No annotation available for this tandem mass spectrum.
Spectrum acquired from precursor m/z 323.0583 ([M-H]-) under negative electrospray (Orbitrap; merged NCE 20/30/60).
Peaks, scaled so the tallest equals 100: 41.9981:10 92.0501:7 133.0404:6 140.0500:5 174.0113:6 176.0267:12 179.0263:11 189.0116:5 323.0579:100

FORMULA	C18H13ClN2O2
SMILES	O=C1NN(c2ccccc2)C(=O)C1=CC=Cc1ccccc1Cl
NAME	CPYPP
